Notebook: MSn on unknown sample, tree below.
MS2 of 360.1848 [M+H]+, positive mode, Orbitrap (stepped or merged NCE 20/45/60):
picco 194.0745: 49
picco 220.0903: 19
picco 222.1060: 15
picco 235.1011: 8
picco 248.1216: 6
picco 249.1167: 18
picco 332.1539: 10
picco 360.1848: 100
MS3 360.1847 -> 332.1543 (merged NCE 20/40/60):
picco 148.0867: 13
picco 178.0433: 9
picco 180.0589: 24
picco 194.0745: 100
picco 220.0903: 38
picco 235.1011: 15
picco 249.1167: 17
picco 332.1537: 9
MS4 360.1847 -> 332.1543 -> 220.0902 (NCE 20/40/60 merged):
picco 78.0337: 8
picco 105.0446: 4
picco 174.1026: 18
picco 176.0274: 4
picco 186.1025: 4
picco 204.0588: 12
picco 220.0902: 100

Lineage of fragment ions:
C18H26N5OS+ -(C2H4)-> C16H22N5OS+ -(C5H8N2O)-> C11H14N3S+
- Formula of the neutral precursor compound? C18H25N5OS
- Compound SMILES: CSc1nc(C2CCC2)cc(N2CCN(Cc3cc(C)on3)CC2)n1
- Structure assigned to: 4-cyclobutyl-6-{4-[(5-methyl-1,2-oxazol-3-yl)methyl]piperazin-1-yl}-2-(methylsulfanyl)pyrimidine
